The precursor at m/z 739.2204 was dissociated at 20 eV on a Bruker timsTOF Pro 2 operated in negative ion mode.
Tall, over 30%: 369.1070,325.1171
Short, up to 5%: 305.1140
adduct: [2M-H]-
formula: C17H17F3N2O4
precursor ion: C34H33F6N4O8-
smiles: O=C(O)C1CN(C(=O)C2CC(=O)N(CC(F)(F)F)C2)Cc2ccccc21
